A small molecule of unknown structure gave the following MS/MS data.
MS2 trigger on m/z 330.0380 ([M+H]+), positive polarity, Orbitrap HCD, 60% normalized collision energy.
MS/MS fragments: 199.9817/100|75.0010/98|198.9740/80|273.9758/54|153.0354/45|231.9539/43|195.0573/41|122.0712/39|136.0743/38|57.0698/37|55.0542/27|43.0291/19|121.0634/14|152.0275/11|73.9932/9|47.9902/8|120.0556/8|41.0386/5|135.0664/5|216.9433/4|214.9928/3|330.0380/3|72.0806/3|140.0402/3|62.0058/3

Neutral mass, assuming [M+H]+: 330.0380 - 1.0073 = 329.0307 Da.
Allowing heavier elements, C11H16BrN5S fits at -0.8 ppm (RDBE 6).
The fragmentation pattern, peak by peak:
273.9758 C7H9BrN5S+, loss of butene (C4H8)
195.0573 C7H9N5S+, loss of C4H8Br
140.0402 C6H8N2S+, loss of C5H9BrN3
72.0806 C4H10N+, loss of C7H7BrN4S
57.0698 C4H9+, loss of C7H8BrN5S; butyl cation
55.0542 C4H7+, loss of C7H10BrN5S
41.0386 C3H5+, loss of C8H12BrN5S
Bond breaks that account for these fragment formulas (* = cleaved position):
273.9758 *Nc1nnc(-c2nn(C)c(C)c2Br)s1
195.0573 *Nc1nnc(-c2nn(C)c(C)c2*)s1
72.0806 *NCC(C)C
57.0698 *CC(C)C
The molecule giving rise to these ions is Cc1c(Br)c(-c2nnc(NCC(C)C)s2)nn1C (C11H16BrN5S).
